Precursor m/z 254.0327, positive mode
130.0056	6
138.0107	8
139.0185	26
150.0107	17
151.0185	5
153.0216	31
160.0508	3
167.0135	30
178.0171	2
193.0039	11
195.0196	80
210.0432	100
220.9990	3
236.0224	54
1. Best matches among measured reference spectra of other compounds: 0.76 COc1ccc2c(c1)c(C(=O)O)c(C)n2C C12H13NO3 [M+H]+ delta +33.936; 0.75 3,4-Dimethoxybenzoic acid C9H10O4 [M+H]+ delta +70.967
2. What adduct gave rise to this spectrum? [M+H]+
3. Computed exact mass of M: 253.0254
4. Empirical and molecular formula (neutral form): C10H8ClN3O3
5. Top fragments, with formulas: 236.0224 C10H7ClN3O2+; 220.9990 C9H4ClN3O2+; 210.0432 C9H9ClN3O+
6. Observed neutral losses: H2O (water) to 236.0224; CO2 (carbon dioxide) to 210.0432
7. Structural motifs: carboxylic acid, methoxy, pyridine, pyrazole, aryl chloride
8. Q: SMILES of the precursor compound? COc1cc(C(=O)O)n(-c2ncccc2Cl)n1
9. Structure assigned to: 1-(3-chloropyridin-2-yl)-3-methoxy-1H-pyrazole-5-carboxylic acid
10. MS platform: Orbitrap ID-X
11. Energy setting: NCE 30
